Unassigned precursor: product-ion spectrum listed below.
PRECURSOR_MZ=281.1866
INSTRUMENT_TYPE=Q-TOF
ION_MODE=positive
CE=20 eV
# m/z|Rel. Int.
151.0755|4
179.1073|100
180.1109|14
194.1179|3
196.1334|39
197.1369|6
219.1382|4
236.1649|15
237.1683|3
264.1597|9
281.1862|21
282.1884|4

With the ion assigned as [M+H]+, the free molecule has mass 281.1866 - 1.0073 = 280.1793.
Mass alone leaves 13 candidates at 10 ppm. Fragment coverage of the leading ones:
C15H24N2O3 +2.3 ppm, 86%
C10H25ClN6O +5.3 ppm, 51%
C9H25N6O2P +5.9 ppm, 70%
Since C15H24N2O3 explains more fragment intensity than any rival, it was chosen (+2.3 ppm, RDBE 5).
Going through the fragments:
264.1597 C15H22NO3+, loss of ammonia (H3N)
236.1649 C14H22NO2+, loss of formamide (or NH3 + CO) (CH3NO)
219.1382 C14H19O2+, loss of CH6N2O
196.1334 C11H18NO2+, loss of C4H7NO
179.1073 C11H15O2+, loss of C4H10N2O
Fragments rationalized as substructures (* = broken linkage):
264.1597 *C(C)(C)C(=O)NC(C)Cc1ccc(OC)c(OC)c1
196.1334 *NC(C)Cc1ccc(OC)c(OC)c1
179.1073 *C(C)Cc1ccc(OC)c(OC)c1
Verdict: 2-amino-N-[1-(3,4-dimethoxyphenyl)propan-2-yl]-2-methylpropanamide, formula C15H24N2O3, SMILES COc1ccc(CC(C)NC(=O)C(C)(C)N)cc1OC.
